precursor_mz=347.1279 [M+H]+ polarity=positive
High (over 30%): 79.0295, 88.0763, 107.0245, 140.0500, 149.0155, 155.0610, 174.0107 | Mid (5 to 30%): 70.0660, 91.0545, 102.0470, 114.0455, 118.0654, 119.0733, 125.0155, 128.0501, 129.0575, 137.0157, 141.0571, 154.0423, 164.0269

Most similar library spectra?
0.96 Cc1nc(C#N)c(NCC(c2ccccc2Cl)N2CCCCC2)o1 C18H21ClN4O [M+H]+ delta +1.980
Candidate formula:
C17H19ClN4O2
Annotate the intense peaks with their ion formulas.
149.0155 C9H6Cl+, 141.0571 C10H7N+, 125.0155 C7H6Cl+, 119.0733 C8H9N+, 118.0654 C8H8N+, 107.0245 C5H3N2O+, 88.0763 C4H10NO+, 79.0295 C4H3N2+
Which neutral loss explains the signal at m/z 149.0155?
C8H14N4O2
Substructure-indicative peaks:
125.0155 = chlorobenzyl
Structural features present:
tertiary amine, nitrile, benzene ring, morpholine, aryl chloride
Please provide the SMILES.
N#Cc1nc(C)oc1NCC(c1ccccc1Cl)N1CCOCC1
MS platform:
Bruker timsTOF Pro 2
Collision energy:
60 eV
